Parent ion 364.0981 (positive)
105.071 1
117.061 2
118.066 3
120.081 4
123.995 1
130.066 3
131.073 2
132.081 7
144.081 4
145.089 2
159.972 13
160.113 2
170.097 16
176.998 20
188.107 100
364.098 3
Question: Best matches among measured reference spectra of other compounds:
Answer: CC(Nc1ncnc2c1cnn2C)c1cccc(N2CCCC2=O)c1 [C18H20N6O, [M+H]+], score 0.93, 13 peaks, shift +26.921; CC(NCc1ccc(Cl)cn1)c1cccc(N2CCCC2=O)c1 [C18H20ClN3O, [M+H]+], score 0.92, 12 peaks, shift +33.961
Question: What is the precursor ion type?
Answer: [M+H]+
Question: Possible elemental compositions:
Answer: C18H19Cl2N3O (+0.8 ppm), C15H15FN5O3P (+3.2 ppm), C12H17F4NO7 (-9.1 ppm); 109 CHNOPSFCl formulas within 10 ppm
Question: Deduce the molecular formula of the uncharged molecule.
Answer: C18H19Cl2N3O
Question: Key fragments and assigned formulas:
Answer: 188.107 C12H14NO+; 176.998 C6H7Cl2N2+; 170.097 C12H12N+; 159.972 C6H4Cl2N+; 132.081 C9H10N+
Question: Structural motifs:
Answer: lactam; secondary amine; benzene ring; pyridine; aryl chloride
Question: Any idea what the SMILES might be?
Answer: CC(NCc1ncc(Cl)cc1Cl)c1cccc(N2CCCC2=O)c1
Question: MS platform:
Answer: Bruker timsTOF Pro 2
Question: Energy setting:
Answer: 20/40/60 eV combined
Question: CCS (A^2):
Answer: 183.8
